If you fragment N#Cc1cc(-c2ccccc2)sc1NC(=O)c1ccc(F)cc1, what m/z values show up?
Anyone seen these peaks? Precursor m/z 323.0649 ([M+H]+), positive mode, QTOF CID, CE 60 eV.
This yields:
{"peakList": [[140.049,5],[123.026,39],[122.040,4],[115.054,5],[95.029,100],[75.023,15],[74.016,8]]}
